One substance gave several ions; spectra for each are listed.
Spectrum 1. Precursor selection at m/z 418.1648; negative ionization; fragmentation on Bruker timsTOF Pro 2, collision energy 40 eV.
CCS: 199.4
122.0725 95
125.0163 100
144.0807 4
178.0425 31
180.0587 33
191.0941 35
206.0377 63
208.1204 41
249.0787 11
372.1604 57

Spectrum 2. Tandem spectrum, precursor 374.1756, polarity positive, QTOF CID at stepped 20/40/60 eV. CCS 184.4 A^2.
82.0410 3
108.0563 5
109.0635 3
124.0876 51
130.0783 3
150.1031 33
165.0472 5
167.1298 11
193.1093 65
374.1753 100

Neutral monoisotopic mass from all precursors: 373.1666 from 418.1648 as [M+HCOO]-; 373.1683 from 374.1756 as [M+H]+.
What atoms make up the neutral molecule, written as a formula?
C19H24ClN5O
MS2 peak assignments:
from the [M+H]+ precursor, 193.1093 C9H13N4O+, 167.1298 C8H15N4+, 165.0472 C10H10Cl+, 150.1031 C8H12N3+, 124.0876 C6H10N3+
Deduced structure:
C1CCCc2nnc(C(C)NC(=O)NC3CCCc4ccc(Cl)cc43)n21
